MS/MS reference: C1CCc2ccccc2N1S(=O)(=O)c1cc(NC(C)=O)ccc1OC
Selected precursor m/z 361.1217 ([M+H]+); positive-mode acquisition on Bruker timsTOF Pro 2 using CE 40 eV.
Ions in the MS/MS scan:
#,m/z,INTENSITY,Annotation
1,148.076,11,C9H10NO+
2,133.089,100,C9H11N+
3,132.081,49,C9H10N+
4,118.065,4,C8H8N+
5,105.070,2,C8H9+
6,104.050,7,C7H6N+
